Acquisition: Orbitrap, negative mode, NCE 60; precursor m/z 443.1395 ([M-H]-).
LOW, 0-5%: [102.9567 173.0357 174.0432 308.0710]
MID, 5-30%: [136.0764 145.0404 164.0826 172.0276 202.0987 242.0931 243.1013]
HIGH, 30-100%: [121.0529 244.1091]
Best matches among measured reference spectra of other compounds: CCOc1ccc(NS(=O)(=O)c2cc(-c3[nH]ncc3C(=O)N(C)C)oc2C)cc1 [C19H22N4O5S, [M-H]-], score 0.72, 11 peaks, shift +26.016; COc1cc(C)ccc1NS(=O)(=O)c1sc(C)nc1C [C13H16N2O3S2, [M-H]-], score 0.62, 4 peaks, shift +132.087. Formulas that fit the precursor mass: C21H24N4O5S (+0.1 ppm), C20H32Cl2F2O2S (-0.1 ppm), C24H29ClN2S2 (+1.6 ppm), C19H35ClFO2PS2 (-4.7 ppm); 123 CHNOPSFCl formulas within 5 ppm. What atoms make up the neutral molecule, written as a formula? C21H24N4O5S. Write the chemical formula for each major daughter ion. 308.0710 C13H14N3O4S-; 244.1091 C13H14N3O2-; 242.0931 C13H12N3O2-; 202.0987 C11H12N3O-; 173.0357 C9H5N2O2-; 164.0826 C8H10N3O-; 145.0404 C8H5N2O-; 136.0764 C8H10NO-. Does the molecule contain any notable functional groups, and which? amide, methoxy, aniline nitrogen, sulfonamide, benzene ring, pyrrolidine, furan. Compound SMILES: C1CCCN1C(=O)c1cn[nH]c1-c1cc(S(=O)(=O)Nc2ccc(OC)cc2C)c(C)o1. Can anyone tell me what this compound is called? N-(4-METHOXY-2-METHYLPHENYL)-2-METHYL-5-[4-(PYRROLIDINE-1-CARBONYL)-1H-PYRAZOL-5-YL]FURAN-3-SULFONAMIDE.
